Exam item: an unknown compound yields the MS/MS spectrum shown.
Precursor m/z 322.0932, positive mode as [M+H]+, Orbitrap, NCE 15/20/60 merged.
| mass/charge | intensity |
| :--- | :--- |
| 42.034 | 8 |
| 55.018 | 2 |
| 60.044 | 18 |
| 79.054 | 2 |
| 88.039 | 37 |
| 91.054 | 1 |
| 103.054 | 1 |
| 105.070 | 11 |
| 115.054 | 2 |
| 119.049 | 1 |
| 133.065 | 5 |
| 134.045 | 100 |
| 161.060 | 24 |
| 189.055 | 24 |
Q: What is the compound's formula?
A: C15H15NO7
Q: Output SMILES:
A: Cc1cc(=O)oc2c(CN(CC(=O)O)CC(=O)O)c(O)ccc12
Q: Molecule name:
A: Calcein Blue
